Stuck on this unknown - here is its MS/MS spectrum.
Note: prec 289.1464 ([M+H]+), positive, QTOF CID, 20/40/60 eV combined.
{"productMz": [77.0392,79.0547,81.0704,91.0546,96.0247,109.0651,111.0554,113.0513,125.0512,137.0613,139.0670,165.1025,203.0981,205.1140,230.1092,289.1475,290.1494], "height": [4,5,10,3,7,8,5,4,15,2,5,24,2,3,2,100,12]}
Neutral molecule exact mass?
288.1386
Formula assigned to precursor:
C15H18FN4O+
MS2 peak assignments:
165.1025 C9H13N2O+, 139.0670 C7H8FN2+, 125.0512 C6H6FN2+, 113.0513 C5H6FN2+, 111.0554 C5H7N2O+, 96.0247 C5H3FN+, 81.0704 C6H9+, 79.0547 C6H7+
Ion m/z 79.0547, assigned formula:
C6H7+
Which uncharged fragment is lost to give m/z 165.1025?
C6H5FN2
What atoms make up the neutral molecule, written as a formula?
C15H17FN4O
Ring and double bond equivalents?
9
Which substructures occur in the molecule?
aniline nitrogen; pyridine; pyrrolidine; aryl fluoride
Propose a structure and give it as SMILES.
Cc1nnc(C23CCCC2CN(c2ncccc2F)C3)o1
